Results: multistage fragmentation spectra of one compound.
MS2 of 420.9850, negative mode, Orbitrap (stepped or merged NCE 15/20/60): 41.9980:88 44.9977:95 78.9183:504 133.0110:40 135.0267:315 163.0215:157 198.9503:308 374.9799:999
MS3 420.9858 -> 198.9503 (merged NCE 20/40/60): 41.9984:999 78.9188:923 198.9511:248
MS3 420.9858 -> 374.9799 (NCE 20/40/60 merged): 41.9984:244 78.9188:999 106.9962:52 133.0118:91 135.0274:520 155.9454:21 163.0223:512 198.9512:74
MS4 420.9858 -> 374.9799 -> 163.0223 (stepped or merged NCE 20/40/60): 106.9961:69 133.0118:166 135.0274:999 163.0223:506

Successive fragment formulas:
C17H14BrN2O4S- -(C11H10O3S)-> C6H4BrN2O-
C17H14BrN2O4S- -(CH2O2)-> C16H12BrN2O2S- -(C7H5BrN2O)-> C9H7OS-
1. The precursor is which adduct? [M+HCOO]-
2. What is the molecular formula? C16H13BrN2O2S
3. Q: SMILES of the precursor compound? O=C(NCC(c1ccsc1)c1ccco1)c1cncc(Br)c1
